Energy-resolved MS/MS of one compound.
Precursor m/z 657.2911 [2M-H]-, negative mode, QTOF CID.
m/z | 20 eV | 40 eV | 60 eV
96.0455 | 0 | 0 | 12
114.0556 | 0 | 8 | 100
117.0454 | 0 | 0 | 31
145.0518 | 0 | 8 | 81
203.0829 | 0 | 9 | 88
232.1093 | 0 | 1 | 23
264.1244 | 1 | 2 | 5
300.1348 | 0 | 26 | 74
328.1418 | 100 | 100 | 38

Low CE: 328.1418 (C16H18N5O3-) most intense. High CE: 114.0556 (C5H8NO2-) most intense.
fragments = 328.1418 C16H18N5O3-, 145.0518 C7H5N4-, 114.0556 C5H8NO2-, 96.0455 C5H6NO-
formula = C16H19N5O3
smiles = O=C(O)C1CCN(C(=O)CCCn2nnc(-c3ccccc3)n2)C1
